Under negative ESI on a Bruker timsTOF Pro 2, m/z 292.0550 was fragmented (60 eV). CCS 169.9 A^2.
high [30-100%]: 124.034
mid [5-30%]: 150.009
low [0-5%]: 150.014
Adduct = [M-H]-
Candidate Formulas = C10H10F3N3O4 (-0.2 ppm), C15H13ClFNO2 (+1.3 ppm), C10H14Cl2FN5 (+4.3 ppm), C11H11F4N3S (+4.4 ppm), C7H18Cl2FN5S (-7.2 ppm); 46 CHNOPSFCl formulas within 10 ppm
Formula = C15H13ClFNO2
Smiles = COc1ccc(CC(=O)Nc2cccc(Cl)c2)cc1F
